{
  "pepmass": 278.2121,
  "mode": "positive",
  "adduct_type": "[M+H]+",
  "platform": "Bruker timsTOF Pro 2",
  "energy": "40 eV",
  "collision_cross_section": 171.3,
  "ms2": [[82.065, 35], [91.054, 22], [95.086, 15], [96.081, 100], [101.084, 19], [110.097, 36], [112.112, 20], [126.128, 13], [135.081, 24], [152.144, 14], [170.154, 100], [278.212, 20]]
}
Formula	C17H27NO2
Smiles	CCCC1(CO)CCN(CCOc2cccc(C)c2)C1
